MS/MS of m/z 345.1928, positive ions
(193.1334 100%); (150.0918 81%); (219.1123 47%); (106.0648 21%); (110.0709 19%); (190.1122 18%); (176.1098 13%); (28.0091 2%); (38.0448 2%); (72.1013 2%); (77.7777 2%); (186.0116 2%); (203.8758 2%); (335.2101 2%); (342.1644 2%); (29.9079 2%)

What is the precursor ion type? [M+H]+
Formula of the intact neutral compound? C18H24N4O3
Enter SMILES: O=C(NCc1c(C)noc1C)N1CCN(c2cccc(OC)c2)CC1
Annotated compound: N-[(3,5-dimethyl-1,2-oxazol-4-yl)methyl]-4-(3-methoxyphenyl)piperazine-1-carboxamide
Instrument: Bruker timsTOF Pro 2
CE: 40 eV
Collision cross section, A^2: 261.4
